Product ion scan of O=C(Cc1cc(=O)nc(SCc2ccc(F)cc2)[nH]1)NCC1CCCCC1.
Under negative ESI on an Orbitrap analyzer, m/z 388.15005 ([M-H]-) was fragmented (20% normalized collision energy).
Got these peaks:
MZ = { 140.00391, 249.04843, 388.14767 };
height = { 2, 14, 100 };
